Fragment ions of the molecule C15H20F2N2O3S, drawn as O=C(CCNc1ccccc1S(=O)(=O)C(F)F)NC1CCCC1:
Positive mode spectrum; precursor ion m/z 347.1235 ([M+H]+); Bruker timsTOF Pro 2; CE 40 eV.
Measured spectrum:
- Dominant: 152.0172,220.0247 [C8H8F2NO2S+]
- Intermediate: 72.0445 [C3H6NO+],86.0967 [C5H12N+],92.0499 [C6H6N+],105.0579,106.0657,109.0113,124.0221 [C6H6NS+],127.0996 [C7H13NO+],128.1075 [C7H14NO+],140.0169 [C6H6NOS+],140.1075 [C8H14NO+],222.0217 [C10H8NO3S+],232.1586
- Minor: 119.0373
Collision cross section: 180.6
